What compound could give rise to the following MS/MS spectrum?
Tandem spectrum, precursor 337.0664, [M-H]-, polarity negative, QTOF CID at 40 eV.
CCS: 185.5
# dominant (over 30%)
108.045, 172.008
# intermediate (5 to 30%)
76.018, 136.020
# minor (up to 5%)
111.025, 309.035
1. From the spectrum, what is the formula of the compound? C15H15FN2O4S
2. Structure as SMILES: COc1ccc(S(=O)(=O)NC2CCOc3ccc(F)cc32)cn1
